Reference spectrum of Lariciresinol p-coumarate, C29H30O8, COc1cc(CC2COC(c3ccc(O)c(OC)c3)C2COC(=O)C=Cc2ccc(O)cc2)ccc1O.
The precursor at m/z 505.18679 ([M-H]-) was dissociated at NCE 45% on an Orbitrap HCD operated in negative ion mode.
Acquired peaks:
Strong (> 30 %) at m/z 119.05012,145.02949,163.04004.
Medium (5–30 %) at m/z 117.03449,177.05571,211.02472.
Weak (≤ 5 %) at m/z 118.04224,121.02952,169.01433,169.12326,271.04593.
